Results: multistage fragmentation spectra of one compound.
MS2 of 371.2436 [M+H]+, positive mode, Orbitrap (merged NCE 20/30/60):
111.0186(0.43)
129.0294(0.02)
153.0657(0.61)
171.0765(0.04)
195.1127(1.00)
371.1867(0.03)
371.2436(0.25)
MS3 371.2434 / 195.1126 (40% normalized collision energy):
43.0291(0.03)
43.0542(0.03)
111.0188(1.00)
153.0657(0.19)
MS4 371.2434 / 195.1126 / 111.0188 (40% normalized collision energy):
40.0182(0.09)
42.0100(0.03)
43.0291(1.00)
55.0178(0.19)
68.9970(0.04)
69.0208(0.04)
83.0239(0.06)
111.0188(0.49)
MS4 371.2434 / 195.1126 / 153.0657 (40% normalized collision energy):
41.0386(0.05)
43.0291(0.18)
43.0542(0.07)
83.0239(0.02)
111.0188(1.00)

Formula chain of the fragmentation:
C21H31N4O2+, minus C11H16N2 gives C10H15N2O2+, minus C3H6 gives C7H9N2O2+
FORMULA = C21H30N4O2
SMILES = CCCOc1nn(CCC)cc1C(=O)N1CCN(Cc2ccccc2)CC1
